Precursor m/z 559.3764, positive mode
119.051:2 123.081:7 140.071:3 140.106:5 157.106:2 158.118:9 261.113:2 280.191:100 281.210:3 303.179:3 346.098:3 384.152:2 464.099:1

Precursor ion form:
[2M+H]+
Neutral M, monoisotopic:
279.1834
Identify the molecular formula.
C16H25NO3
Fragment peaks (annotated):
280.191 C16H26NO3+, 158.118 C8H16NO2+, 140.106 C8H14NO+, 140.071 C7H10NO2+, 123.081 C8H11O+
Candidate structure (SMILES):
O=C(O)CCC1CCCN(C(=O)CC2=CCCCC2)C1
Instrument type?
Bruker timsTOF Pro 2
Energy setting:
20/40/60 eV combined
Collision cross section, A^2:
227.5
